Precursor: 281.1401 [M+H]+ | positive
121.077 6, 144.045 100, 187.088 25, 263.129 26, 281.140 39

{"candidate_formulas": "C13H25FOS2 (-0.9 ppm), C16H16N4O (+1.5 ppm), C16H24S2 (+3.1 ppm), C8H20N6O3S (+3.8 ppm), C12H22ClFN2O2 (-9.1 ppm); 20 CHNOPSFCl formulas within 10 ppm", "formula": "C16H16N4O", "smiles": "O=C(NCCNc1ccccn1)c1ccc2cc[nH]c2c1", "instrument": "Bruker timsTOF Pro 2", "collision_energy": "20 eV", "ccs": "167.3"}
